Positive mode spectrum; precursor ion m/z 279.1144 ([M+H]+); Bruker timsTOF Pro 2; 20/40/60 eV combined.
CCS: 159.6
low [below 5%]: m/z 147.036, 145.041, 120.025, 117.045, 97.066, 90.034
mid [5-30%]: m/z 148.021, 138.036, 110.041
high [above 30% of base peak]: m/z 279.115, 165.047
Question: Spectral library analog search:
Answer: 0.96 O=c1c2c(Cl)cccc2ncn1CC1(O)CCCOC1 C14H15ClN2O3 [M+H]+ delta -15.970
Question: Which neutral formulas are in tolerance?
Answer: C15H19O3P (-0.2 ppm), C14H15FN2O3 (+1.6 ppm), C8H17F3N2O5 (-6.6 ppm); 29 CHNOPSFCl formulas within 10 ppm
Question: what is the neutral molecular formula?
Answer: C14H15FN2O3
Question: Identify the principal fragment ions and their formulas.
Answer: 165.047 C8H6FN2O+, 148.021 C8H3FNO+
Question: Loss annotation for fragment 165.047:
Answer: C6H10O2
Question: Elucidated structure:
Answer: O=c1c2c(F)cccc2ncn1CC1(O)CCCOC1
